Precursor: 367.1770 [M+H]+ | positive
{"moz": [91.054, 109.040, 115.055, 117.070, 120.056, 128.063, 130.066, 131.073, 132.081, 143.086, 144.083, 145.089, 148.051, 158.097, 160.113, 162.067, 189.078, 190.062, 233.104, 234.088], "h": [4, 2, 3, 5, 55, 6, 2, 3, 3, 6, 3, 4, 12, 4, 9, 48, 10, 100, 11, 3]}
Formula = C20H22N4O3
Precursor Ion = C20H23N4O3+
Groups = amide, benzene ring, morpholine, pyrazole
Smiles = c1ccc(C2(C)CN(C(=O)c3nc(-c4cnn(C)c4)oc3C)CCO2)cc1
Instrument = Bruker timsTOF Pro 2
Collision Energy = 40 eV
Ccs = 186.2
